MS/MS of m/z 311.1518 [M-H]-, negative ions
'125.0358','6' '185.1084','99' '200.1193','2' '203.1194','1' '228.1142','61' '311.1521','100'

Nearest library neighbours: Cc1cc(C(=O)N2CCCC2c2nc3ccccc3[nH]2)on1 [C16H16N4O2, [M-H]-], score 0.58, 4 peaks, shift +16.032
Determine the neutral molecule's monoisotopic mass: 312.1586
Suggest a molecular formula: C17H20N4O2
Assigned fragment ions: 228.1142 C13H14N3O-; 185.1084 C12H13N2-; 125.0358 C5H5N2O2-
Structure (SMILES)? Cc1cc(C(=O)NC(CC(C)C)c2nc3ccccc3[nH]2)on1
Instrument: Bruker timsTOF Pro 2
Energy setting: 20 eV
CCS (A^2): 181.5
